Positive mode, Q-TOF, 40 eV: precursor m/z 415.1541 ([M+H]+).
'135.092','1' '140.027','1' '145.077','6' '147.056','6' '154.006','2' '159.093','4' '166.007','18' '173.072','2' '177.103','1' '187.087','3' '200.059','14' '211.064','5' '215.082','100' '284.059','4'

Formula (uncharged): C21H23ClN4O3
Label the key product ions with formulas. 215.082 C12H11N2O2+; 166.007 C8H5ClNO+; 145.077 C9H9N2+
What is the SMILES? N(CC(=O)N1c2ccccc2NC(=O)CC1C)c1cc(Cl)ccc1C(=O)NCC
